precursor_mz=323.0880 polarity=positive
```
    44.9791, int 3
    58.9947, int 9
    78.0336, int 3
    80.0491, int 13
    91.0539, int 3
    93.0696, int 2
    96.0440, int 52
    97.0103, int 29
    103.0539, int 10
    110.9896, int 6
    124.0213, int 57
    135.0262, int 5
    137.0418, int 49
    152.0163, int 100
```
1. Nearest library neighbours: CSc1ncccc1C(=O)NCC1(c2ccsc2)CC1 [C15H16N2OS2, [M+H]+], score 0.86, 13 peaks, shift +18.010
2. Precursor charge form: [M+H]+
3. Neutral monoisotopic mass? 322.0810
4. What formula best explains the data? C15H18N2O2S2
5. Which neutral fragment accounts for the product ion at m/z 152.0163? C8H13NOS
6. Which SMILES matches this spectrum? CC(O)(CNC(=O)c1cccnc1SC)Cc1ccsc1
7. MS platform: Orbitrap ID-X
8. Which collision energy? NCE 60%
